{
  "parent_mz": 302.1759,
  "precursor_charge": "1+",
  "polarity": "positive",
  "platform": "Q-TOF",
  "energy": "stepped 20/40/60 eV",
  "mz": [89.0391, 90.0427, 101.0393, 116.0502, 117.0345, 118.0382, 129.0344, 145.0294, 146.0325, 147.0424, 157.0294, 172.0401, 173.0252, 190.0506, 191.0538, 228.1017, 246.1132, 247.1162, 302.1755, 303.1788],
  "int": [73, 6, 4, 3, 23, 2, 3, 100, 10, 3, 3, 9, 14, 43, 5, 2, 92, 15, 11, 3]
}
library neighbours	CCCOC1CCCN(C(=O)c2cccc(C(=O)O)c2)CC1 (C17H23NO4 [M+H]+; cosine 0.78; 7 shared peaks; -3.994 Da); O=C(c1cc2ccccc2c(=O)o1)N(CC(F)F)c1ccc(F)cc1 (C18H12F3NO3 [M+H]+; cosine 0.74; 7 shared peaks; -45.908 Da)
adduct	[M+H]+
candidate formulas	C11H23N7OS (+0.5 ppm), C18H23NO3 (+2.8 ppm), C16H25F2NS (+3.5 ppm); 17 CHNOPSFCl formulas within 10 ppm
formula	C18H23NO3
smiles	c1cccc2c(=O)oc(C(=O)N(C(C)CC)C(C)CC)cc12
